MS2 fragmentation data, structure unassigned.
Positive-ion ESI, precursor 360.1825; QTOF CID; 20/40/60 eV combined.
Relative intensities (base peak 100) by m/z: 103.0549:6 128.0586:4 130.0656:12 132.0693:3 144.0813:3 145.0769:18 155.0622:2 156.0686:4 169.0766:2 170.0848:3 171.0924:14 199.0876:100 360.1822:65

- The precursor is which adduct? [M+H]+
- Calculate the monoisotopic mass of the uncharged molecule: 359.1746
- Formula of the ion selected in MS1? C21H22N5O+
- Assigned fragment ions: 199.0876 C12H11N2O+; 171.0924 C11H11N2+; 156.0686 C10H8N2+; 145.0769 C9H9N2+; 132.0693 C8H8N2+; 130.0656 C9H8N+
- m/z 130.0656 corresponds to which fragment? C9H8N+
- Assign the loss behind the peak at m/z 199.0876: C9H11N3
- What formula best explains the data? C21H21N5O
- How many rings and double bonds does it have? 14
- Does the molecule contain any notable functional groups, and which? amide, benzene ring, imidazole, pyrazole
- Report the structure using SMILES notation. Cc1cc(C)n(-c2ccc(C(=O)NCc3nc4ccccc4n3C)cc2)n1
